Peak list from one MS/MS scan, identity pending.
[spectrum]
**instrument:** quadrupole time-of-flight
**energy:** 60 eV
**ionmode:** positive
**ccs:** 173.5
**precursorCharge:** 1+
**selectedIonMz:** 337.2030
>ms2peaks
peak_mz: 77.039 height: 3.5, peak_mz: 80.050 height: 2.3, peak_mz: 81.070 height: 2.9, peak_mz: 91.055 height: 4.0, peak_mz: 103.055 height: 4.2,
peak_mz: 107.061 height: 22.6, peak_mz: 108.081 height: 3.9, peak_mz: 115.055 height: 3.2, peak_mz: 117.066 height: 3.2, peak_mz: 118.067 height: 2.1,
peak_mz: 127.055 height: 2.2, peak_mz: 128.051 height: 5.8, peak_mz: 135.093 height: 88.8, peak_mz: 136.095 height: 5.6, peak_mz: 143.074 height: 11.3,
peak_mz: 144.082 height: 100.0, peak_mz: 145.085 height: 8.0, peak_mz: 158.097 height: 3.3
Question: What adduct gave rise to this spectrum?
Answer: [M+H]+
Question: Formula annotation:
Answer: C20H24N4O
Question: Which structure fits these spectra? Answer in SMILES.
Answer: Cn1cc(CCC(=O)NCc2[nH]nc3c2CCCC3)c2ccccc21
